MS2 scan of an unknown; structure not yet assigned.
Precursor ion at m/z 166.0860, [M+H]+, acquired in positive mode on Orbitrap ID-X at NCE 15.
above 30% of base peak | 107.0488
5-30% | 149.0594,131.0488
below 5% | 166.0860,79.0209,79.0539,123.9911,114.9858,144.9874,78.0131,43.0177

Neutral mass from [M+H]+: 166.0860 - 1.0073 = 165.0787 Da.
How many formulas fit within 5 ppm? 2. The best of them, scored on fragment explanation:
C9H11NO2 -1.5 ppm, 90%
C4H12ClN5 +3.6 ppm, 0%
The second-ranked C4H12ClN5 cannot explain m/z 79.0539, whereas C9H11NO2 assigns it as C6H7+.
Preferred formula C9H11NO2 -- -1.5 ppm, RDBE 5, strongest fragment support.
Working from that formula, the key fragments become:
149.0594 C9H9O2+, loss of ammonia (H3N)
131.0488 C9H7O+, loss of H5NO
Which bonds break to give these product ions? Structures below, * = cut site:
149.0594 *C(CC(=O)O)c1ccccc1
131.0488 *C(=O)CC(*)c1ccccc1
Assigned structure NC(CC(=O)O)c1ccccc1; molecular formula C9H11NO2.
Class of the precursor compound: Organic acids and derivatives / Carboxylic acids and derivatives
